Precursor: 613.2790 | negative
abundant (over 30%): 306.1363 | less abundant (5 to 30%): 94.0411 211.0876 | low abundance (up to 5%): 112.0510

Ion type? [2M-H]-
Neutral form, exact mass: 307.1433
Molecular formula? C17H17N5O
For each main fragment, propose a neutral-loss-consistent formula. 306.1363 C17H16N5O-; 211.0876 C13H11N2O-; 94.0411 C4H4N3-
Structure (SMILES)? Cc1ccc(-c2cncc(C(=O)NC(C)c3nc[nH]n3)c2)cc1
Instrument: Bruker timsTOF Pro 2
Which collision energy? 40 eV
CCS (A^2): 229.1
